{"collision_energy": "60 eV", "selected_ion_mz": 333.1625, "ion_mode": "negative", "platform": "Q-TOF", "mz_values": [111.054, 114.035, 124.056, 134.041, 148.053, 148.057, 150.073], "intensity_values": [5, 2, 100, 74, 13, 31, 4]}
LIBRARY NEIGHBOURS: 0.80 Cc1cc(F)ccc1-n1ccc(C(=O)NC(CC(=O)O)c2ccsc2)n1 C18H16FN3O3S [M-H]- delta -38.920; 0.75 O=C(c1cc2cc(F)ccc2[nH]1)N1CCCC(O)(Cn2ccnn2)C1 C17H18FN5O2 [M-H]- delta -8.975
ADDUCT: [M-H]-
CANDIDATE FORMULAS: C10H25ClF2N6O2 (+0.7 ppm), C9H25F2N6O3P (+1.2 ppm), C18H23FN2O3 (+1.5 ppm), C12H24FN6O2P (+4.6 ppm), C12H25F3N2O5 (-5.3 ppm); 37 CHNOPSFCl formulas within 10 ppm
FORMULA: C18H23FN2O3
PRECURSOR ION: C18H22FN2O3-
FRAGMENTS: 148.057 C9H7FN-, 134.041 C8H5FN-, 124.056 C7H7FN-
NAME: 1'-(4-fluoro-2-methylphenyl)-2'-oxo-[1,3'-bipiperidine]-3-carboxylic acid
SMILES: Cc1cc(F)ccc1N1CCCC(N2CCCC(C(=O)O)C2)C1=O
